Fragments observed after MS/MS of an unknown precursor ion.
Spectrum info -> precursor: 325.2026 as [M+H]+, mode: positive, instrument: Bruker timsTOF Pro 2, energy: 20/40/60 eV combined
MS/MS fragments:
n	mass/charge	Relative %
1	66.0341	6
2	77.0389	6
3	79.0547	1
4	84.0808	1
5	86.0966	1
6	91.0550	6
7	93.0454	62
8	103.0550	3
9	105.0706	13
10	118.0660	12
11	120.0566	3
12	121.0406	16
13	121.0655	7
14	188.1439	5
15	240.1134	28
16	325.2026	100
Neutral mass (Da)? 324.1950
Which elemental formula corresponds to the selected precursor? C19H25N4O+
Exercise: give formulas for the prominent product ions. 240.1134 C14H14N3O+; 121.0406 C6H5N2O+; 118.0660 C8H8N+; 105.0706 C8H9+; 93.0454 C5H5N2+
Peak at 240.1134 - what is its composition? C14H14N3O+
Determine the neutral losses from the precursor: C5H11N (piperidine) to 240.1134
Hallmark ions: 91.0550 = benzyl/tropylium; 77.0389 = phenyl
Provide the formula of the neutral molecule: C19H24N4O
What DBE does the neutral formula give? 10
Groups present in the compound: amide, tertiary amine, benzene ring, piperidine
Identify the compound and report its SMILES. Cc1cnc(C(=O)NCc2ccccc2CN2CCCCC2)cn1
